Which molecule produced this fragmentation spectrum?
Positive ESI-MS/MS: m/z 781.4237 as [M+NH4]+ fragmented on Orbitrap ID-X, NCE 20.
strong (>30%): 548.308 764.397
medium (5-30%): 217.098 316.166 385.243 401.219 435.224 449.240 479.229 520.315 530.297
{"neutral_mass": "763.3905", "fragments": "764.397 C39H54N7O9+", "neutral_losses": "H3N (ammonia from the adduct) to 764.397", "formula": "C39H53N7O9", "groups": "lactam, phenol, alcohol, benzene ring, pyrrolidine", "smiles": "CCC(C)C1NC(=O)C2CCCN2C(=O)C(C(C)C)NC(=O)c2ccccc2NC(=O)C(Cc2ccc(O)cc2)NC(=O)C(C)NC(=O)C(C(C)O)NC1=O"}
